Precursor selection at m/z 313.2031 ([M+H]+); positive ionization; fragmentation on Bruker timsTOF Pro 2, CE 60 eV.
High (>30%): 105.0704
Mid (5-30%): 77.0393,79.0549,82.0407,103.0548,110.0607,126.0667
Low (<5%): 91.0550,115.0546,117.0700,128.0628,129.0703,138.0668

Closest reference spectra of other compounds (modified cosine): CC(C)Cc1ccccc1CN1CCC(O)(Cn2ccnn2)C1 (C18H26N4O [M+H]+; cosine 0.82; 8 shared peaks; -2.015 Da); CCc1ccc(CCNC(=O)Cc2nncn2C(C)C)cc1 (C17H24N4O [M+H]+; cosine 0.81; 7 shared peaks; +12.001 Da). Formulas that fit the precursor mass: C15H25FN4O2 (-1.1 ppm), C18H24N4O (+2.6 ppm), C16H29N2O2P (-2.7 ppm), C8H22F2N10O (+3.9 ppm), C14H30ClFN2O2 (-6.9 ppm); 19 CHNOPSFCl formulas within 10 ppm. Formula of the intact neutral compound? C18H24N4O. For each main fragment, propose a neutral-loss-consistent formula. 126.0667 C5H8N3O+; 105.0704 C8H9+; 82.0407 C3H4N3+; 79.0549 C6H7+; 77.0393 C6H5+. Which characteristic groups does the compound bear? secondary amine, benzene ring. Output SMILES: Cc1ccccc1CC(NCc1nnc2n1CCOC2)C1CC1. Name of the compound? [1-cyclopropyl-2-(2-methylphenyl)ethyl]({5H,6H,8H-[1,2,4]triazolo[3,4-c][1,4]oxazin-3-yl}methyl)amine.
